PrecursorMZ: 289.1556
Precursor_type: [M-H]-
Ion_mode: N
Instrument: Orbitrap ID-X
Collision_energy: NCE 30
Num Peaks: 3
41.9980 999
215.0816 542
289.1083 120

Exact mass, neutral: 290.1630
Which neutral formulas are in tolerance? C16H22N2O3 (-0.6 ppm), C11H23ClN6O (+2.4 ppm), C11H22F4N2O2 (+3.9 ppm); 8 CHNOPSFCl formulas within 5 ppm
Determine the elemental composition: C16H22N2O3
Can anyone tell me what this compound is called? Boc-d-tryptophanol
Predicted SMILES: O=C(NC(CO)Cc1c[nH]c2ccccc12)OC(C)(C)C
